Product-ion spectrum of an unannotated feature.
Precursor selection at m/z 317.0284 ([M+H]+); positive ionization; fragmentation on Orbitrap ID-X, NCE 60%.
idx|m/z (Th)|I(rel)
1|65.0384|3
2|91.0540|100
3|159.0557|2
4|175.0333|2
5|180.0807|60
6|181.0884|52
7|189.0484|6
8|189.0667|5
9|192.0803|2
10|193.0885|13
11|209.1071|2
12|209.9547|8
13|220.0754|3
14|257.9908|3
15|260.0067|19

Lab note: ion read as [M+H]+, so M = 317.0284 - 1.0073 = 316.0211 Da.
Allowing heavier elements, C15H13BrN2O fits at 0.0 ppm (RDBE 10).
Major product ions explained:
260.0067 C13H11BrN+, loss of C2H3NO
220.0754 C15H10NO+, loss of BrH4N
209.9547 C8H5BrNO+, loss of C7H9N
193.0885 C14H11N+, loss of CH3BrNO
181.0884 C13H11N+, loss of C2H3BrNO
180.0807 C13H10N+, loss of C2H4BrNO
91.0540 C7H7+, loss of C8H7BrN2O; benzyl/tropylium
What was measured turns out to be O=C1CNC(c2ccccc2)c2cc(Br)ccc2N1, i.e. C15H13BrN2O.
Into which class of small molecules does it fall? Organic acids and derivatives > Carboxylic acids and derivatives > Amino acids, peptides, and analogues
